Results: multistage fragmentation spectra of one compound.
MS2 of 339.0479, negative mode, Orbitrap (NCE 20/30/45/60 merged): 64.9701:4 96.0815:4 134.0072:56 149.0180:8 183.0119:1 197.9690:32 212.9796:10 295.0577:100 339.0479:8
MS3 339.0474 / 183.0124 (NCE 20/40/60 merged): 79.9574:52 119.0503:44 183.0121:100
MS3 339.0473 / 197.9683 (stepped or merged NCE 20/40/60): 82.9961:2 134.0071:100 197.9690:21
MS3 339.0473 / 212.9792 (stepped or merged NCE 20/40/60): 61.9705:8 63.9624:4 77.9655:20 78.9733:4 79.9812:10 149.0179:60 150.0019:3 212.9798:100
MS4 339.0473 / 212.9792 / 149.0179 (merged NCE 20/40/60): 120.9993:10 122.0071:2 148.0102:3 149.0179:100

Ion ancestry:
C14H15N2O4S2-, minus C7H11NO2 gives C7H4NO2S2-
C14H15N2O4S2-, minus C7H10O2 gives C7H5N2O2S2-
{"adduct": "[M-H]-", "formula": "C14H16N2O4S2", "smiles": "CCC1C(C(=O)O)CCN1S(=O)(=O)c1cnc2ccsc2c1"}
